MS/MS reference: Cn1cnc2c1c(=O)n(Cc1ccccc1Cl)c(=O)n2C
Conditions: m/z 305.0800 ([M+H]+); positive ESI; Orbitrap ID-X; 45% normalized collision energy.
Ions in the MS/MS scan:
42.034(3)
69.044(3)
79.041(3)
110.071(13)
125.015(100) C7H6Cl+
138.066(67)
165.077(3) C7H9N4O+
193.072(13) C8H9N4O2+
305.080(11) C14H14ClN4O2+
